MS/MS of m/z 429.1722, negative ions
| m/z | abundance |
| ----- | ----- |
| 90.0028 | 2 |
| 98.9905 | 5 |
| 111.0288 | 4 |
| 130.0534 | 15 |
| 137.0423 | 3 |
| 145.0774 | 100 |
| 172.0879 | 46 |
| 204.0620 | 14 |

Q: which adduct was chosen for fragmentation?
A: [M-H]-
Q: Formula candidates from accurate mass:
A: C20H26N6O3S (+1.8 ppm), C15H26F4N6O2S (+4.8 ppm), C12H27FN8O6S (+8.5 ppm); 165 CHNOPSFCl formulas within 10 ppm
Q: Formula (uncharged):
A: C20H26N6O3S
Q: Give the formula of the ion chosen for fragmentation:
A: C20H25N6O3S-
Q: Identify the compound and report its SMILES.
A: CCc1ccccc1-n1cnnc1SCC(=O)NC1CCC(C(=O)NC(N)=O)CC1
Q: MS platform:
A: Bruker timsTOF Pro 2
Q: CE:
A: 60 eV
Q: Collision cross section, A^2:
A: 197.0
